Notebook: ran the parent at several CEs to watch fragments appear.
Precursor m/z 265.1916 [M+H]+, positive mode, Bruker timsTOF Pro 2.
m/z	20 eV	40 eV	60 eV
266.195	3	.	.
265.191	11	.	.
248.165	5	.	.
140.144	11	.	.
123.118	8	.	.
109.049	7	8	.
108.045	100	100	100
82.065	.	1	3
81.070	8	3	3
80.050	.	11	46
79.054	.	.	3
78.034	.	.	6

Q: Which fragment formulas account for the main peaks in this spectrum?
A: 140.144 C9H18N+, 108.045 C6H6NO+, 80.050 C5H6N+
Q: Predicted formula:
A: C15H24N2O2
Q: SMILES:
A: Cn1cccc1C(=O)NC(CO)CC1CCCCC1
Q: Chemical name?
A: N-(1-cyclohexyl-3-hydroxypropan-2-yl)-1-methyl-1H-pyrrole-2-carboxamide
